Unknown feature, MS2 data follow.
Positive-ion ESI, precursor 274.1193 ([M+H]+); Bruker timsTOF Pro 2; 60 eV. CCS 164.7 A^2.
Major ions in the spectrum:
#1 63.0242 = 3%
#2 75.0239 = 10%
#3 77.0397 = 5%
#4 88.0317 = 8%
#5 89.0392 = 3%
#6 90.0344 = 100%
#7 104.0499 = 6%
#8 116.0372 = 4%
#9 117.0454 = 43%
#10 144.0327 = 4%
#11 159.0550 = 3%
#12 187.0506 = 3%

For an [M+H]+ ion, the uncharged species has mass 274.1193 - 1.0073 = 273.1120 Da.
We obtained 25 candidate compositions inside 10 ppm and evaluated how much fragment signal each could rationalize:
C14H15N3O3 +2.5 ppm, 100%
C12H17F2N3S +3.3 ppm, 95%
C9H16ClN7O +5.6 ppm, 74%
C8H16N7O2P +6.3 ppm, 100%
C12H12FN7 -6.6 ppm, 96%
Coverage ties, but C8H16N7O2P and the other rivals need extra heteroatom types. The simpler C14H15N3O3 is right (+2.5 ppm; RDBE 9).
Top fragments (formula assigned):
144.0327 C8H4N2O+, loss of C6H12NO2
117.0454 C7H5N2+, loss of C7H11NO3
104.0499 C7H6N+, loss of C7H10N2O3
90.0344 C6H4N+, loss of C8H12N2O3
88.0317 C7H4+, loss of C7H12N3O3
77.0397 C6H5+, loss of C8H11N3O3; phenyl
75.0239 C6H3+, loss of C8H13N3O3
Pretty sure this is Cc1nc(-c2cccc(C(=O)N3CCOCC3)c2)no1 - formula checks out as C14H15N3O3.
